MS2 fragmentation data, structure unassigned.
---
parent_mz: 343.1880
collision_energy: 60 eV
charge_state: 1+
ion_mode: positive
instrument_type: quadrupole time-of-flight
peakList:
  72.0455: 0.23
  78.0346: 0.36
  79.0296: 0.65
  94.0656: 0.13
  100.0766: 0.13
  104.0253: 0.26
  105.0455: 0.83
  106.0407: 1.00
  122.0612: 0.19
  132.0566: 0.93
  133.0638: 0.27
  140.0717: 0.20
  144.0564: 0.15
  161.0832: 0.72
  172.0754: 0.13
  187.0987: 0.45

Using [M+H]+, the arithmetic 343.1880 - 1.0073 gives 342.1807 Da for M.
Elemental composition C17H22N6O2 (+0.9 ppm, RDBE 10), picked from 45 formulas within 10 ppm.
Peak-by-peak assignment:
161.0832 C8H9N4+, loss of C9H14N2O2
132.0566 C7H6N3+, loss of C10H17N3O2
106.0407 C5H4N3+, loss of C12H19N3O2
105.0455 C6H5N2+, loss of C11H18N4O2
79.0296 C4H3N2+, loss of C13H20N4O2
Which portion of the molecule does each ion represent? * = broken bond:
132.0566 *c1cc(C#N)nc(CC)n1
106.0407 *c1cc(C#N)nc(*)n1
105.0455 *c1cc(*)nc(CC)n1
Hence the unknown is CCc1nc(C#N)cc(N2CC(N3CC(C(=O)N(C)C)CC3=O)C2)n1, corresponding to C17H22N6O2.
